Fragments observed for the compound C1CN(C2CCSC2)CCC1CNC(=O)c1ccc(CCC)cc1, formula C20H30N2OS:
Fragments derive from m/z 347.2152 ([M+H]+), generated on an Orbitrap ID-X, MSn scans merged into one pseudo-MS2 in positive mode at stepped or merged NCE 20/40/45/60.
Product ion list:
strong (>30%): 87.0261 91.0541 147.0803 347.2149
medium (5-30%): 44.9792 65.0385 98.0963 147.0914 184.1155
weak (<5%): 77.0385 85.0104 90.0463 95.0490 117.0697 137.0959 261.1960
